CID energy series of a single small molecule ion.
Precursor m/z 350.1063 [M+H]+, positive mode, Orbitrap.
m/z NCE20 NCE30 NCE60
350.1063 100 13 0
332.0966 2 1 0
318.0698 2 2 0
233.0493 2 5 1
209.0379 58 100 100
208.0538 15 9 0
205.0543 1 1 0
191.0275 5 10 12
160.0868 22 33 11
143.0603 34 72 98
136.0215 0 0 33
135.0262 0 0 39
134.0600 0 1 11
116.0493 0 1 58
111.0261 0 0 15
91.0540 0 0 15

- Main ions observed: 208.0538 C9H10N3OS+, 191.0275 C9H7N2OS+, 160.0868 C9H10N3+, 143.0603 C9H7N2+, 116.0493 C8H6N+
- Which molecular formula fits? C18H15N5OS
- Structure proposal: Cc1ccc(-c2cc(C(=O)NN=Cc3c[nH]c4ccccc34)n[nH]2)s1
